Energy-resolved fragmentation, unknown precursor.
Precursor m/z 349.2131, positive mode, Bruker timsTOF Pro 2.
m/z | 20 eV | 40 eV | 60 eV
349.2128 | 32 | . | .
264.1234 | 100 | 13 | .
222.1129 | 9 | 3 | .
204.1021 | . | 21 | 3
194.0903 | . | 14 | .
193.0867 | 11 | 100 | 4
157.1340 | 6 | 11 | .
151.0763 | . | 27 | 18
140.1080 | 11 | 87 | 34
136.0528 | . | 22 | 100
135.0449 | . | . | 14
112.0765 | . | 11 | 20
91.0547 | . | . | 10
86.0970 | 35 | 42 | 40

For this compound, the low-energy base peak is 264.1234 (C14H18NO4+) and the high-energy base peak is 136.0528 (C8H8O2+).
ADDUCT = [M+H]+
FORMULA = C19H28N2O4
SMILES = C1CCCN(C(=O)CCNC(=O)CCOc2ccc(C)cc2OC)C1
